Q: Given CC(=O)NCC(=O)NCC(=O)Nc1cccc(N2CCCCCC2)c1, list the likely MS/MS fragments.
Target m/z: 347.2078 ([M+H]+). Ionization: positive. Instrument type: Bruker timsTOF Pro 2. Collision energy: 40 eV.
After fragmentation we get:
+++ (> 30 %):
191.155
++ (5–30 %):
100.040 174.128 248.176
+ (≤ 5 %):
109.077 121.077 203.155 231.150
Ion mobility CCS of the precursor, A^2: 181.5
